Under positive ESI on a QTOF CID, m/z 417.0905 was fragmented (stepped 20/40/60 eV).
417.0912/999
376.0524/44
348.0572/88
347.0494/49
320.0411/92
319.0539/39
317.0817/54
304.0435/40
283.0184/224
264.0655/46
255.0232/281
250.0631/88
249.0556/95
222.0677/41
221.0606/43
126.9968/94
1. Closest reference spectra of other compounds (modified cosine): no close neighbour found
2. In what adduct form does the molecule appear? [M+H]+
3. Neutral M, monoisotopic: 416.0831
4. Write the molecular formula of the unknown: C23H16N2O4S
5. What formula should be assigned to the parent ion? C23H17N2O4S+
6. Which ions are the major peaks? 283.0184 C14H7N2O3S+; 255.0232 C13H7N2O2S+; 249.0556 C16H9O3+
7. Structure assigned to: 1-[3-(prop-2-en-1-yloxy)phenyl]-2-(1,3-thiazol-2-yl)-1H,2H,3H,9H-chromeno[2,3-c]pyrrole-3,9-dione
8. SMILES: C=CCOc1cccc(C2c3c(oc4ccccc4c3=O)C(=O)N2c2nccs2)c1
